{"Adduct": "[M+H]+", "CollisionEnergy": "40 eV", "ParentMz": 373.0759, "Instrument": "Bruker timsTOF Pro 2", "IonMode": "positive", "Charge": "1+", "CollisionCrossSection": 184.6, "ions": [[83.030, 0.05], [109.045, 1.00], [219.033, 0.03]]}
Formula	C19H14ClFN2O3
Groups	ester, benzene ring, aryl fluoride, aryl chloride
Smiles	Cc1cc(=O)c(C(=O)OCc2ccccc2F)nn1-c1ccc(Cl)cc1
